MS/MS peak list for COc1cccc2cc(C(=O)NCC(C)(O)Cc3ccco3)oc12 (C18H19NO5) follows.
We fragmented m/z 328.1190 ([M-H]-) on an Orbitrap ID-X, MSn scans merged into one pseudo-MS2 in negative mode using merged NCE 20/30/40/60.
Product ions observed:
Big peaks:
70.0296 [C3H4NO-] 98.0245 [C4H4NO2-] 132.0216 [C8H4O2-] 147.0450 [C9H7O2-] 246.0772 [C13H12NO4-]
Mid-size peaks:
41.9983 [CNO-] 104.0268 [C7H4O-] 328.1186 [C18H18NO5-]
Small peaks:
76.0318 [C6H4-] 81.0340 [C5H5O-] 117.0346 [C8H5O-] 180.0665 [C9H10NO3-] 310.1085 [C18H16NO4-]
